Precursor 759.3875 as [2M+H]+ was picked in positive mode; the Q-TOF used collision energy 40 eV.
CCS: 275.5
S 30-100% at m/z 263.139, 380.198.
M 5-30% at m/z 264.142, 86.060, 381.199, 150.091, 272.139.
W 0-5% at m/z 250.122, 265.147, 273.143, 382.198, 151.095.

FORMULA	C22H25N3O3
SMILES	COc1ccc(C(CNC(=O)C2CC(O)CN2)c2c[nH]c3ccccc23)cc1
